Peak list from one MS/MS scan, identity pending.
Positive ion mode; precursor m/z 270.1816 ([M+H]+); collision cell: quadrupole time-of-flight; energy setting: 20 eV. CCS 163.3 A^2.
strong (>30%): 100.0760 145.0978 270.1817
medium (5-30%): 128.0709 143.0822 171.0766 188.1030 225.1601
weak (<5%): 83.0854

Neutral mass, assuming [M+H]+: 270.1816 - 1.0073 = 269.1743 Da.
Mass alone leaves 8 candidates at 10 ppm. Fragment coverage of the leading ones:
C13H23N3O3 +1.4 ppm, 100%
C8H24ClN7O +4.6 ppm, 11%
C7H24N7O2P +5.3 ppm, 78%
Chosen: C13H23N3O3. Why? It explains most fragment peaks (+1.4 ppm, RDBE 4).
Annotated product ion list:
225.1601 C12H21N2O2+, loss of formamide (or NH3 + CO) (CH3NO)
188.1030 C7H14N3O3+, loss of C6H10
171.0766 C7H11N2O3+, loss of C6H13N
145.0978 C6H13N2O2+, loss of C7H11NO
143.0822 C6H11N2O2+, loss of C7H13NO
128.0709 C6H10NO2+, loss of C7H14N2O
100.0760 C5H10NO+, loss of C8H14N2O2; methylene-morpholinium
Substructures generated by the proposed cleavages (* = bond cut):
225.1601 *C1CN(C(=O)NCC2(C)CCC2)CC(C)O1
188.1030 *NC(=O)N1CC(C)OC(C(N)=O)C1
171.0766 *C(=O)N1CC(C)OC(C(N)=O)C1
145.0978 *N1CC(C)OC(C(N)=O)C1
Pretty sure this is (6R)-6-methyl-N4-[(1-methylcyclobutyl)methyl]morpholine-2,4-dicarboxamide, C13H23N3O3, SMILES CC1CN(C(=O)NCC2(C)CCC2)CC(C(N)=O)O1.
